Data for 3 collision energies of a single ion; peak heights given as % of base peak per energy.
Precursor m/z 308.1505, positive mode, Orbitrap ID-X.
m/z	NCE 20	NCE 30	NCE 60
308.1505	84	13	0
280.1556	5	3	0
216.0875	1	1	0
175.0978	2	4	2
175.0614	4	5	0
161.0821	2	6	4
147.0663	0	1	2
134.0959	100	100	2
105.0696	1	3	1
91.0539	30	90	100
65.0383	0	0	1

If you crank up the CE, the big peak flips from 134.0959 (C9H12N+) to 91.0539 (C7H7+).
- Which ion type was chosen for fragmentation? [M+H]+
- Composition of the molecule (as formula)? C17H17N5O
- Can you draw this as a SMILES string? O=C1CN(c2nccn3nccc23)CCN1Cc1ccccc1
- Compound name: 1-benzyl-4-{pyrazolo[1,5-a]pyrazin-4-yl}piperazin-2-one
